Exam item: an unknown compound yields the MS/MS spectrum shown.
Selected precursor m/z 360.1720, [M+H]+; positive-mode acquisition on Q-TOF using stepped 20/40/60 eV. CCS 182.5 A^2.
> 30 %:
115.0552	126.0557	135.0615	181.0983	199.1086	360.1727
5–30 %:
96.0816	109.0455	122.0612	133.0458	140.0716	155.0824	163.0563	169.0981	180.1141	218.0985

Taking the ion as [M+H]+, the neutral mass is 360.1720 - 1.0073 = 359.1647 Da.
Of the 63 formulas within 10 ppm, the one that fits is C19H22FN3O3 (+0.6 ppm, RDBE 10).
Product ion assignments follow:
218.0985 C13H13FNO+, loss of C6H10N2O2
163.0563 C10H8FO+, loss of C9H15N3O2
135.0615 C9H8F+, loss of C10H15N3O3
133.0458 C9H6F+, loss of C10H17N3O3
109.0455 C7H6F+, loss of C12H17N3O3; fluorobenzyl
96.0816 C6H10N+, loss of C13H13FN2O3
Substructures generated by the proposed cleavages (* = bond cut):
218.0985 *C1CN(C(=O)C2(c3ccc(F)cc3)CC2)C1
163.0563 *C(=O)C1(c2ccc(F)cc2)CC1
135.0615 *C1(c2ccc(F)cc2)CC1
133.0458 *C1(c2ccc(F)cc2)CC1
Taken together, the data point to N(C)C(=O)C1CC(=O)N(C2CN(C(=O)C3(c4ccc(F)cc4)CC3)C2)C1 (C19H22FN3O3).
